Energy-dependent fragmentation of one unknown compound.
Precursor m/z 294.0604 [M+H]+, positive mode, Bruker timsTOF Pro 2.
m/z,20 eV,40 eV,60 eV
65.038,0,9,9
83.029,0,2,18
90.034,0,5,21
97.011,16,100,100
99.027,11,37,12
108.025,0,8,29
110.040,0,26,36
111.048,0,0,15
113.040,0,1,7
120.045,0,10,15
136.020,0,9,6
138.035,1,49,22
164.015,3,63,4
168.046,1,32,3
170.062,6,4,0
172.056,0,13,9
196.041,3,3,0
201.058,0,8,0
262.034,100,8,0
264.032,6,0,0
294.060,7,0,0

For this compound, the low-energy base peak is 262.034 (C13H9FNO2S+) and the high-energy base peak is 97.011 (C5H5S+).
FRAGMENTS: 262.034 C13H9FNO2S+, 168.046 C8H7FNO2+, 164.015 C8H3FNO2+, 138.035 C7H5FNO+, 120.045 C7H6NO+, 110.040 C6H5FN+, 108.025 C6H3FN+, 99.027 C5H7S+
FORMULA: C14H12FNO3S
NAME: methyl 4-fluoro-3-[2-(thiophen-2-yl)acetamido]benzoate
SMILES: COC(=O)c1ccc(F)c(NC(=O)Cc2cccs2)c1
